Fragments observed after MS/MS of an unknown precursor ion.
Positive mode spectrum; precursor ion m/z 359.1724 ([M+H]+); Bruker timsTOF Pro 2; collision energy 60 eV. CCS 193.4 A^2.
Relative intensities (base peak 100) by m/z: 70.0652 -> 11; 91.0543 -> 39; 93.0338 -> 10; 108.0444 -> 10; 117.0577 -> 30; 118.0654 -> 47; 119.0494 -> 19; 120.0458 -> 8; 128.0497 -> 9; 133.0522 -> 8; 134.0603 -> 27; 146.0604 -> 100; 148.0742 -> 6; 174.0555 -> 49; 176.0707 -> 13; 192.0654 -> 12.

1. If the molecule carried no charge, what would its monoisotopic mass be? 358.1641
2. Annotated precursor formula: C18H23N4O4+
3. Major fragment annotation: 119.0494 C8H7O+; 91.0543 C7H7+; 70.0652 C4H8N+
4. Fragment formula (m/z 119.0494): C8H7O+
5. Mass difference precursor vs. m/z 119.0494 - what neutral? C10H16N4O3
6. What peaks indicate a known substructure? 70.0652 = pyrrolinium (proline/pyrrolidine immonium)
7. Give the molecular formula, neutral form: C18H22N4O4
8. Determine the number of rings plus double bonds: 10
9. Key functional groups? carboxylic acid, amide, benzene ring, pyrrolidine
10. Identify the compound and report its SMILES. Cc1c(C(=O)N2CCCC2C(=O)O)nnn1-c1ccc(OC(C)C)cc1
